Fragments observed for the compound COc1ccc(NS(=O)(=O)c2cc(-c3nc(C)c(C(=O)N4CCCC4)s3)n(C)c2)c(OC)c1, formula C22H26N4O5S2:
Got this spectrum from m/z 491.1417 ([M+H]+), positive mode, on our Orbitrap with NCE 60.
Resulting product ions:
BEGIN PEAKS
55.0542 144
98.0600 179
110.0600 111
124.0757 148
138.0550 999
152.0706 113
153.0784 581
177.0482 94
178.0560 198
204.0352 421
205.0430 200
275.1086 188
END PEAKS
